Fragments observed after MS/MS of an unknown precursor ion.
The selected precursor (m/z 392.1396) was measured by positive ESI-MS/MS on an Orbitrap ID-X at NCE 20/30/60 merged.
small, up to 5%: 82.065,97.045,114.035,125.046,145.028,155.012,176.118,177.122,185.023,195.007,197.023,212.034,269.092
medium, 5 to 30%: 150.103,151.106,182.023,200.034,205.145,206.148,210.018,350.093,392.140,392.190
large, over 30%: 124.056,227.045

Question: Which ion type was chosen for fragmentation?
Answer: [M+H]+
Question: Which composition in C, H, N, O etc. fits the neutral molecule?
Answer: C17H19ClFN7O
Question: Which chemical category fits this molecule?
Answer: Pyrimidines and pyrimidine derivatives
Question: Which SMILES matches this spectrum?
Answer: n1[nH]c(Nc2nc(NC(C)c3ccc(F)cn3)ncc2Cl)cc1OC(C)C
Question: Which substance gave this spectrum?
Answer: AZ-23
